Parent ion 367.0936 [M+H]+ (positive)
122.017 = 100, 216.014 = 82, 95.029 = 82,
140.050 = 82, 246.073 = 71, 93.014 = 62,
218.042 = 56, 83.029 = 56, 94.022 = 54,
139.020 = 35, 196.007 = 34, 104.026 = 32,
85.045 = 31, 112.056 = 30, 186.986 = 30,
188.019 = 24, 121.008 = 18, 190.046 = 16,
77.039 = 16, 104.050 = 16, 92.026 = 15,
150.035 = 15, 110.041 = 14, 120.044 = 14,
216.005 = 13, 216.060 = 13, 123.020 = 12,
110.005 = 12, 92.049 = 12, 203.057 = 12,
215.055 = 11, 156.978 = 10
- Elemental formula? C17H16F2N2O3S
- Telltale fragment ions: 77.039 = phenyl
- Identify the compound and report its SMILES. c1cc2c(cc1F)CCCN2C(=O)c1ccc(F)c(S(=O)(=O)NC)c1
- Which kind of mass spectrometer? Bruker timsTOF Pro 2
- Collision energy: 60 eV
- Collision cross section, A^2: 178.0
